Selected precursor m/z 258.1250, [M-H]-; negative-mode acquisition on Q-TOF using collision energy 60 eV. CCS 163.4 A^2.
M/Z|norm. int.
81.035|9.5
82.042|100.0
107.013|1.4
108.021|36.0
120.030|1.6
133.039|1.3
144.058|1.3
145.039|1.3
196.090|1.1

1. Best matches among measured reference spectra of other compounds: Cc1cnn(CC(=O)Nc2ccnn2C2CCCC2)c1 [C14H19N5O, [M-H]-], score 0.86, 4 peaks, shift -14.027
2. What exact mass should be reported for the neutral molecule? 259.1321
3. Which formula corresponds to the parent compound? C14H17N3O2
4. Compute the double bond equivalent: 8
5. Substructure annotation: amide; furan; pyrazole
6. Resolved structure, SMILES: N(C(=O)c1ccoc1C)c1ccnn1C1CCCC1
